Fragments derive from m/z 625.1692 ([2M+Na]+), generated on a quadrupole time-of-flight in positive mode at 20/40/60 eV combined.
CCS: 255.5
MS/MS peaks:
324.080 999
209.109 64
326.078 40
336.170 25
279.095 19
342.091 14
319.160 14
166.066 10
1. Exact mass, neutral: 301.0903
2. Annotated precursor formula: C28H40Cl2N2NaO4S2+
3. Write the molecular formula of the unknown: C14H20ClNO2S
4. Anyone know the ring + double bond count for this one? 5
5. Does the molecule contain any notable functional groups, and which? amide, alcohol, piperidine, thiophene, aryl chloride
6. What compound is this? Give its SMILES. C1CN(C(=O)c2scc(C)c2Cl)CCC1(O)CCC
